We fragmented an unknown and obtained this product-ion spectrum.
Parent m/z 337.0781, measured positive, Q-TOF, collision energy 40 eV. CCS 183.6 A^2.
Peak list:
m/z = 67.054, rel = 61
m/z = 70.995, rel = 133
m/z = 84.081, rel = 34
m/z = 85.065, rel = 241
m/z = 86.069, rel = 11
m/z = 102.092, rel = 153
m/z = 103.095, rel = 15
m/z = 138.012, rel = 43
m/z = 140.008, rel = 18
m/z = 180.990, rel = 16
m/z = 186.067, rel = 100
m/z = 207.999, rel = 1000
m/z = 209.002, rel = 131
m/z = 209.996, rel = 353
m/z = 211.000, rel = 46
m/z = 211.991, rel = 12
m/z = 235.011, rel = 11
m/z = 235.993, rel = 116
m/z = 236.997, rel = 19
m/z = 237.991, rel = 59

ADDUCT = [M+H]+
FORMULA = C16H17ClN2O2S
SMILES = O=C(Cc1csc(-c2ccc(Cl)cc2)n1)NCC1CCCO1
